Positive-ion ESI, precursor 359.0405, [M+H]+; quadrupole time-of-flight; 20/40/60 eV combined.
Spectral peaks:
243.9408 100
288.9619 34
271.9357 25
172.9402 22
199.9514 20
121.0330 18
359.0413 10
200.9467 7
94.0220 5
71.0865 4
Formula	C14H16BrFN2O3
Smiles	CC(C)C(C)NC(=O)Cn1c(=O)oc2cc(Br)c(F)cc21
